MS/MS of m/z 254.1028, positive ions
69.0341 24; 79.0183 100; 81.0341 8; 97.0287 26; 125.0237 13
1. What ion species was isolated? [M+H]+
2. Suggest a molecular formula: C12H15NO5
3. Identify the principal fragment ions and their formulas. 125.0237 C6H5O3+; 97.0287 C5H5O2+; 81.0341 C5H5O+; 79.0183 C5H3O+; 69.0341 C4H5O+
4. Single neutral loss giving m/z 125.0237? C6H11NO2
5. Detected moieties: carboxylic acid, amide, furan
6. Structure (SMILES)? O=C(CC1CCOC1)NCc1ccc(C(=O)O)o1
7. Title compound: 5-{[2-(oxolan-3-yl)acetamido]methyl}furan-2-carboxylic acid
8. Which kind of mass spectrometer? Bruker timsTOF Pro 2
9. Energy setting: 60 eV
10. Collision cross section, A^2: 152.4
